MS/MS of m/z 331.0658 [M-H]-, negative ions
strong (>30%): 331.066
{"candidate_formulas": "C14H17FO6S (+0.3 ppm), C18H12N4OS (-0.3 ppm), C9H18ClFN4O4S (+2.8 ppm), C11H9FN10S (+4.3 ppm); 43 CHNOPSFCl formulas within 5 ppm", "formula": "C18H12N4OS", "instrument": "Orbitrap ID-X", "collision_energy": "NCE 20"}
